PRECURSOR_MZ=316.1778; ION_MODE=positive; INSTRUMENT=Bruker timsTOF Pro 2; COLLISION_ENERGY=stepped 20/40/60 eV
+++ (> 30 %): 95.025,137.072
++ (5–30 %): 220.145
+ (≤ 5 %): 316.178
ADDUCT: [M+H]+
CANDIDATE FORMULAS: C16H21N5O2 (+3.2 ppm), C12H26FNO7 (+3.8 ppm), C16H29NOS2 (+4.7 ppm), C13H25ClF3N3 (+5.1 ppm), C11H21F4N5O (+7.3 ppm); 23 CHNOPSFCl formulas within 10 ppm
FORMULA: C16H21N5O2
SMILES: CC(C)n1cc(C(=O)N2CCC(Oc3cnccn3)CC2)cn1
